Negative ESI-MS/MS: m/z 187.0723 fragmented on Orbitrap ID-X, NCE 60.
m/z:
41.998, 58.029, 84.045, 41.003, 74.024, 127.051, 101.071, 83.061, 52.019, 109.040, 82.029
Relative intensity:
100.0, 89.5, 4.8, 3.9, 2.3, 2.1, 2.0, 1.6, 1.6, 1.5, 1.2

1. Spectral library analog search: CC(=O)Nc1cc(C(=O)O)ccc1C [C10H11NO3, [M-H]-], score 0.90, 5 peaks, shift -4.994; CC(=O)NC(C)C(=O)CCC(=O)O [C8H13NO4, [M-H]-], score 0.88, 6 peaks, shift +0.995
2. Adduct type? [M-H]-
3. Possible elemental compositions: C7H12N2O4 (-0.7 ppm)
4. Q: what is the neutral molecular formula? C7H12N2O4
5. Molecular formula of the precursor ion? C7H11N2O4-
6. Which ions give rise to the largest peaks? 84.045 C4H6NO-, 58.029 C2H4NO-, 41.998 CNO-, 41.003 C2HO-
7. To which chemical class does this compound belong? Carboxylic acids and derivatives / Amino acids, peptides, and analogues
8. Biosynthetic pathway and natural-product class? Amino acids and Peptides > Small peptides > Dipeptides
9. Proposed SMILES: CC(=O)NC(CCC(N)=O)C(=O)O
10. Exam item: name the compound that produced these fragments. N-Acetyl-L-glutamine
